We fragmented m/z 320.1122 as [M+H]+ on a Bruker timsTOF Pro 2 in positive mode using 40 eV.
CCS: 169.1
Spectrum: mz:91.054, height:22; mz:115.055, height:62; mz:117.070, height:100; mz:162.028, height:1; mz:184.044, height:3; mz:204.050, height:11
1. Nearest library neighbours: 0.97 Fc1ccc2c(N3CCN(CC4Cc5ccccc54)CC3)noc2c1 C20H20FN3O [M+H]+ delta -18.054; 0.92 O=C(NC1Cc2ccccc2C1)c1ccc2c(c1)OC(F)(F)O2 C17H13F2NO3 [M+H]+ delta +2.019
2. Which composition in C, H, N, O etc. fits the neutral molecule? C15H12F3N5
3. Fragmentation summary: 117.070 C9H9+; 115.055 C9H7+; 91.054 C7H7+
4. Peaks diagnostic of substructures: 91.054 = benzyl/tropylium
5. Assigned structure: FC(F)(F)c1cc(NCC2Cc3ccccc32)n2ncnc2n1
